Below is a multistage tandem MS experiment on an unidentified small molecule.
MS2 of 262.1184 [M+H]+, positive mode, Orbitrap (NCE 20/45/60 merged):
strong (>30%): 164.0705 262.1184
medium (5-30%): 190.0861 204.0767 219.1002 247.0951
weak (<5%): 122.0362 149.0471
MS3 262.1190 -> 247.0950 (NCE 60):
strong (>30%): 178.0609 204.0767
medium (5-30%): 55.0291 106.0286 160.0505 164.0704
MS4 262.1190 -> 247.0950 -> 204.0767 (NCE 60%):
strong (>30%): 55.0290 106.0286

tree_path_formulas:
C13H16N3O3+ -(CH3)-> C12H13N3O3+ -(C2H3O)-> C10H10N3O2+
{"formula": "C13H15N3O3", "smiles": "c12nnc(-c3cc(OC)cc(OC)c3)n1CCOC2"}
